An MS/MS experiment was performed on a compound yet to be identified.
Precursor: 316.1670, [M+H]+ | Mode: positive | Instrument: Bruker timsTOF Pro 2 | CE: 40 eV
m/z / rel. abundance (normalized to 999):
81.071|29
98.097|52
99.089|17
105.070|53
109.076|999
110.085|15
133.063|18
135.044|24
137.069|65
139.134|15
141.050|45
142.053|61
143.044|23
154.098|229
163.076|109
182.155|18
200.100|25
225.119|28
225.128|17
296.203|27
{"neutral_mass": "315.1583", "precursor_ion": "C17H22N3O3+", "formula": "C17H21N3O3", "groups": "amide, benzene ring, pyrazole", "smiles": "Cc1n[nH]c(C)c1CC(=O)NC(C)(C)c1ccc2c(c1)OCO2"}
